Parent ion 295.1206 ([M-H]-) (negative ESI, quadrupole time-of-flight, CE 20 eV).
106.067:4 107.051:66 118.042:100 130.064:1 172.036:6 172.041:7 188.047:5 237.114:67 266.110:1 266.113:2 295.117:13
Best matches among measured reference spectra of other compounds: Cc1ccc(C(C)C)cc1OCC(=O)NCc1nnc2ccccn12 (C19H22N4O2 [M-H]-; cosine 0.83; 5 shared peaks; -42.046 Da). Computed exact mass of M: 296.1273. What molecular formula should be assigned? C16H16N4O2. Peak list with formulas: 118.042 C6H4N3-; 107.051 C7H7O-. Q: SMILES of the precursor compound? Cc1cccc(OCC(=O)NCc2nnc3ccccn23)c1.
